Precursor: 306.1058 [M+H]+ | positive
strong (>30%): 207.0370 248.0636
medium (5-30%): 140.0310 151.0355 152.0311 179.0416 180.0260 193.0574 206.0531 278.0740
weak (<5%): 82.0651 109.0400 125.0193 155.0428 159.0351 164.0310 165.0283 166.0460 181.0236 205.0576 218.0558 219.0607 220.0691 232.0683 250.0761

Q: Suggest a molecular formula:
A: C15H13F2N3O2
Q: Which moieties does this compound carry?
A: amide; benzene ring; pyrazole; aryl fluoride
Q: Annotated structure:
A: O=C(c1cnn(-c2ccc(F)cc2F)c1)N1CCC12COC2
Q: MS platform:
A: Bruker timsTOF Pro 2
Q: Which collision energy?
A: 40 eV
Q: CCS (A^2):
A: 167.5
